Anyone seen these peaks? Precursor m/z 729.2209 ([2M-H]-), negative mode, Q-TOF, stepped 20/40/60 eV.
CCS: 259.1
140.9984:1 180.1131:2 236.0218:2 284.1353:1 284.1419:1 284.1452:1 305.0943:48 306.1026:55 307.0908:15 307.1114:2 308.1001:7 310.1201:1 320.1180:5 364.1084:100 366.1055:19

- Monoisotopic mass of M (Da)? 365.1142
- Which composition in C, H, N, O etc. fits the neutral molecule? C17H20ClN3O4
- Precursor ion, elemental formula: C34H39Cl2N6O8-
- SMILES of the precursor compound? C(Oc1ccc(NC(=O)c2ccnn2C(CC)CC)cc1Cl)C(=O)O
